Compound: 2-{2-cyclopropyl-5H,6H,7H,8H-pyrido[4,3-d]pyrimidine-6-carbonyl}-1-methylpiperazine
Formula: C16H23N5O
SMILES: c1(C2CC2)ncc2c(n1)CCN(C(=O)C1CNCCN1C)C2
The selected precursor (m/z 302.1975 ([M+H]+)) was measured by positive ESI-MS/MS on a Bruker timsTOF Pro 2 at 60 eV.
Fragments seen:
(70.0657, 60) = C4H8N+;
(83.0609, 9) = C4H7N2+;
(84.0686, 31) = C4H8N2+;
(99.0920, 100) = C5H11N2+
CCS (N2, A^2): 180.5
